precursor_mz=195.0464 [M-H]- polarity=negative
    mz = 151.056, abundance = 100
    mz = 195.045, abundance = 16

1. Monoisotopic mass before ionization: 196.0536
2. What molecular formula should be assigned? C10H9FO3
3. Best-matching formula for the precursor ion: C10H8FO3-
4. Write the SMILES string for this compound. O=C(O)C1CCc2ccc(F)cc2O1
5. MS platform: Orbitrap ID-X
6. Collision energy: 20% (normalized)
